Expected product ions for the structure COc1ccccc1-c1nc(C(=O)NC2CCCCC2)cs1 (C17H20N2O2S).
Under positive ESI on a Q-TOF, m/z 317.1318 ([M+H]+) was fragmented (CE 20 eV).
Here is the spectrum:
strong (>30%): 218.0273 235.0540 317.1324
medium (5-30%): 236.0524
weak (<5%): 217.0437
